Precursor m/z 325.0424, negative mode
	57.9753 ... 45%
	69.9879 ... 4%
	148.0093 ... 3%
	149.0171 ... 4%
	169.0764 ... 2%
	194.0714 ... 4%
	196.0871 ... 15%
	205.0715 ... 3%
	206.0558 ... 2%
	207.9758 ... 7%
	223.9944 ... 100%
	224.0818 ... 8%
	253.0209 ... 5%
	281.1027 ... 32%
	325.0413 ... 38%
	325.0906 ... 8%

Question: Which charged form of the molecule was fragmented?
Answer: [M-H]-
Question: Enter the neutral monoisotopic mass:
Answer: 326.0507
Question: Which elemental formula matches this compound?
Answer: C12H14N4O3S2
Question: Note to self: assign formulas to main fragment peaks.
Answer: 253.0209 C9H9N4OS2-; 223.9944 C8H6N3OS2-; 207.9758 C8H4N2OS2-
Question: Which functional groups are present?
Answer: carbamate, thiophene, pyrimidine
Question: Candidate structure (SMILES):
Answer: N1(C(=O)OCC)CCc2c(sc3[nH]c(=S)n(N)c(=O)c23)C1
Question: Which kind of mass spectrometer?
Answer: Orbitrap ID-X, MSn scans merged into one pseudo-MS2
Question: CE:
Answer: stepped or merged NCE 20/30/40/60
